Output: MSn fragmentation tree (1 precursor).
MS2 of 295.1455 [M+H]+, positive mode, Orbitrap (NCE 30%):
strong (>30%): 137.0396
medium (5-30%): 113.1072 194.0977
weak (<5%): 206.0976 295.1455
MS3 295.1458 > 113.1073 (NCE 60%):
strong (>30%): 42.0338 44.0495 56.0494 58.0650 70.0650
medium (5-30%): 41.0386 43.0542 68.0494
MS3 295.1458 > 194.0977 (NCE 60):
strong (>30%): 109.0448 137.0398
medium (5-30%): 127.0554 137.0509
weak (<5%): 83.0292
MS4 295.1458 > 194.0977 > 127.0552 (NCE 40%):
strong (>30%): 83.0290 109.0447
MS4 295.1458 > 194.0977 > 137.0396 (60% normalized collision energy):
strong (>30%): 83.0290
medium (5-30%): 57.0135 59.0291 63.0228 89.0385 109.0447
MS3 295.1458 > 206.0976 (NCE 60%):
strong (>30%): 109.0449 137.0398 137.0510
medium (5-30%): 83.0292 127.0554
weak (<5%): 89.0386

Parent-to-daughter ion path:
C15H20FN2O3+ -(C9H7FO3)-> C6H13N2+
C15H20FN2O3+ -(C4H7NO2)-> C11H13FNO+ -(C3H7N)-> C8H6FO+
C15H20FN2O3+ -(C3H7NO2)-> C12H13FNO+
formula	C15H19FN2O3
smiles	Cc1cc(C(=O)N2CCCN(CC(=O)O)CC2)ccc1F
name	2-[4-(4-fluoro-3-methylbenzoyl)-1,4-diazepan-1-yl]acetic acid
